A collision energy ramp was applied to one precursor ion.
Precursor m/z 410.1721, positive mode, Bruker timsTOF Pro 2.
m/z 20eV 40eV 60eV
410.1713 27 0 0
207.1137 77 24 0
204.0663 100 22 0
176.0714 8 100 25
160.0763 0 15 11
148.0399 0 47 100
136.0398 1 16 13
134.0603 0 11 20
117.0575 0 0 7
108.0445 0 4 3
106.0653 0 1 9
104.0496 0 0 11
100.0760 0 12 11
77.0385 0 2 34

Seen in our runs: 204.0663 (C11H10NO3+) tops the low-energy scan, 148.0399 (C8H6NO2+) tops the high-energy scan.
{"adduct": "[M+H]+", "formula": "C22H23N3O5", "smiles": "C(CCC(=O)N1CC(C(=O)N(C)C)Oc2ccccc21)n1c(=O)oc2ccccc21"}
